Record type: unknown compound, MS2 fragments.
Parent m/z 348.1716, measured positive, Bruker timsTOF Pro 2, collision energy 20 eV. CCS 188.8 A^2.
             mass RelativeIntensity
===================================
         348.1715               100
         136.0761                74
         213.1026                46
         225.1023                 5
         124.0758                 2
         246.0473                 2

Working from [M+H]+: M = 348.1716 - 1.0073 = 347.1643 Da.
Formula: C21H21N3O2, +2.7 ppm, RDBE 13 (one of 51 candidates at 10 ppm).
Fragment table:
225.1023 C14H13N2O+, loss of C7H9NO
213.1026 C13H13N2O+, loss of C8H9NO
136.0761 C8H10NO+, loss of C13H12N2O
Fragment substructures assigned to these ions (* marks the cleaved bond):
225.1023 *CNC(=O)c1cc(C2CC2)nc2ccccc12
213.1026 *NC(=O)c1cc(C2CC2)nc2ccccc12
136.0761 *Cc1c(C)cc(C)[nH]c1=O
The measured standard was 2-cyclopropyl-N-[(4,6-dimethyl-2-oxo-1,2-dihydropyridin-3-yl)methyl]quinoline-4-carboxamide (C21H21N3O2), SMILES Cc1cc(C)c(CNC(=O)c2cc(C3CC3)nc3ccccc23)c(=O)[nH]1.
